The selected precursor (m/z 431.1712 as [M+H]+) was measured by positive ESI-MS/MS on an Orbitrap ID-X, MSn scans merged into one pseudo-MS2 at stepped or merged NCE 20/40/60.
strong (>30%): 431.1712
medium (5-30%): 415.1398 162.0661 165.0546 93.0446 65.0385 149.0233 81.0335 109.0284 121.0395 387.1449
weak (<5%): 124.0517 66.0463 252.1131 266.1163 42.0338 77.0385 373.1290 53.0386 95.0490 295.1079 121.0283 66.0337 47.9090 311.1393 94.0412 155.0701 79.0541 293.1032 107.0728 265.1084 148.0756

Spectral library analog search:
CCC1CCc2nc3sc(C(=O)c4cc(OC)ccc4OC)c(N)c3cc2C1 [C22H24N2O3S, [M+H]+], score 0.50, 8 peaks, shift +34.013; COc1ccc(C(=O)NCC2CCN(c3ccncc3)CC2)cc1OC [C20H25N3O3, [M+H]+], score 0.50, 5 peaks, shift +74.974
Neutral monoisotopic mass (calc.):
430.1641
Possible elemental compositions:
C24H22N4O4 (-0.4 ppm), C18H30Cl2F6 (+2.4 ppm), C11H27ClN10O4S (+3.1 ppm), C15H28ClF5N2O4 (-4.3 ppm); 93 CHNOPSFCl formulas within 5 ppm
Formula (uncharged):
C24H22N4O4
Substructures:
amide; methoxy; benzene ring; pyridine; pyrimidine
What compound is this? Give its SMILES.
COc1ccc(C(=O)Nc2ccc(-n3c(C)nc4ncccc4c3=O)cc2C)cc1OC
